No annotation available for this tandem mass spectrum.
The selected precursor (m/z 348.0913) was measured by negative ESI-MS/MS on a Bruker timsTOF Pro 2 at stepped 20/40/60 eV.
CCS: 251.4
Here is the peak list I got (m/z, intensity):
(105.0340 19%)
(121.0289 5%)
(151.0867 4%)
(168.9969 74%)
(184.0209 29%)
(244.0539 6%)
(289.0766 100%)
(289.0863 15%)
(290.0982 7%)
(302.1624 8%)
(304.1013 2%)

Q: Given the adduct [M-H]-, what is the neutral mass? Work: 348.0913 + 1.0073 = 349.0986 Da.
Mass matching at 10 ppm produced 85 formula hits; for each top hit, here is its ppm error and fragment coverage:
C15H13F2N5O3 -0.2 ppm, 97%
C17H19NO5S +0.5 ppm, 96%
C19H16N3O2P +1.6 ppm, 97%
C16H17FN3O3P -1.7 ppm, 97%
C12H14F3N5O4 -3.5 ppm, 97%
Coverage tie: C17H19NO5S and C15H13F2N5O3. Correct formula C17H19NO5S, mass error +0.5 ppm, RDBE 9.
Peak-by-peak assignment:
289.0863 C16H17O3S-, loss of CHNO2
289.0766 C15H15NO3S-, loss of C2H3O2
168.9969 C7H5O3S-, loss of C10H13NO2
121.0289 C7H5O2-, loss of C10H13NO3S
105.0340 C7H5O-, loss of C10H13NO4S
Fragment-to-structure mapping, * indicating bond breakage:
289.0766 *c1ccc(OC)c(S(=O)(=O)N(CC)c2ccccc2)c1
168.9969 *c1ccc(OC)c(S(*)(=O)=O)c1
105.0340 *c1ccc(OC)c(*)c1
These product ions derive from CCN(c1ccccc1)S(=O)(=O)c1cc(CC(=O)O)ccc1OC, molecular formula C17H19NO5S.
